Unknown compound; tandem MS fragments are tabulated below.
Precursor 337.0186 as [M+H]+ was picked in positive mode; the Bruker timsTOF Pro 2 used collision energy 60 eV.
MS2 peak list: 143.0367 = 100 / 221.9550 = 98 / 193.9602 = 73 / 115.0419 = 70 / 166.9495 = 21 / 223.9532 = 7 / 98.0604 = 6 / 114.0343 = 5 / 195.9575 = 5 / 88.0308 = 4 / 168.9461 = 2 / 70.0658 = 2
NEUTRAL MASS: 336.0110
PRECURSOR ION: C14H14BrN2O3+
FORMULA: C14H13BrN2O3
SMILES: O=C(O)C1CCN(C(=O)c2c[nH]c3ccc(Br)cc23)C1
